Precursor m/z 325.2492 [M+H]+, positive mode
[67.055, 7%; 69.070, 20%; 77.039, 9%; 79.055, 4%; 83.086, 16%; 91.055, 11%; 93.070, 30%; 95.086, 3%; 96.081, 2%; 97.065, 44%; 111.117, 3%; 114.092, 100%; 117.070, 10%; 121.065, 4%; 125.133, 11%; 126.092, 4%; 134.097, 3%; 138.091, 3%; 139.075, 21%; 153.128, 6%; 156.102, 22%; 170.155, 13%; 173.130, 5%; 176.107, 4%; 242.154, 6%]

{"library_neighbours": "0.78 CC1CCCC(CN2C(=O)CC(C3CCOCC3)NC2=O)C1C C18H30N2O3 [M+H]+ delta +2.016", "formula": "C18H32N2O3", "precursor_ion": "C18H33N2O3+", "smiles": "CC1(C)CCCC(CC(=O)NC(CC(N)=O)C2CCOCC2)C1", "name": "3-[2-(3,3-dimethylcyclohexyl)acetamido]-3-(oxan-4-yl)propanamide", "instrument": "Bruker timsTOF Pro 2", "collision_energy": "40 eV", "ccs": "185.2"}
